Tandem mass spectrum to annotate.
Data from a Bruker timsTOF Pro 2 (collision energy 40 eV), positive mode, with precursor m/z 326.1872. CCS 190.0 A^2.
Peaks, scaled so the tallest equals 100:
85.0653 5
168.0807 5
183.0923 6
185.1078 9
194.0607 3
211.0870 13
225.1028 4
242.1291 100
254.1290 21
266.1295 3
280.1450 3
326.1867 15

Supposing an [M+H]+ ion, M works out to 326.1872 - 1.0073 = 325.1799 Da.
Neutral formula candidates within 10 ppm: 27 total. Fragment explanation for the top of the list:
C10H25FN7O2P +2.4 ppm, 100%
C19H23N3O2 +2.8 ppm, 100%
C9H21F2N9O2 +4.0 ppm, 100%
C11H27N5O4S +4.8 ppm, 100%
Fragment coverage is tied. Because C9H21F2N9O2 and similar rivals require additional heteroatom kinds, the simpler C19H23N3O2 is chosen (+2.8 ppm; RDBE 10).
Taking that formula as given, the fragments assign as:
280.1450 C17H18N3O+, loss of C2H6O
254.1290 C15H16N3O+, loss of C4H8O
242.1291 C14H16N3O+, loss of C5H8O
225.1028 C14H13N2O+, loss of C5H11NO
211.0870 C13H11N2O+, loss of C6H13NO
185.1078 C12H13N2+, loss of C7H11NO2
183.0923 C12H11N2+, loss of C7H13NO2
168.0807 C12H10N+, loss of C7H14N2O2
85.0653 C5H9O+, loss of C14H15N3O
Assigned: N,2-dimethyl-4-(6-{[(oxolan-2-yl)methyl]amino}pyridin-3-yl)benzamide / C19H23N3O2 / CNC(=O)c1ccc(-c2ccc(NCC3CCCO3)nc2)cc1C
